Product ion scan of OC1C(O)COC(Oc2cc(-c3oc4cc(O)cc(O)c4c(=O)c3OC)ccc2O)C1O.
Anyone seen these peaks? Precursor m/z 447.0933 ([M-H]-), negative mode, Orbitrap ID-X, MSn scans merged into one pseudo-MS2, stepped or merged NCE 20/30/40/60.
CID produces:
447.091 15
315.049 98
300.026 100
299.018 6
271.023 54
255.029 23
254.021 2
243.029 19
227.034 6
215.034 5
211.039 2
201.019 3
199.040 7
187.040 3
171.045 3
164.011 2
148.017 7
135.009 2
108.022 6
107.014 3
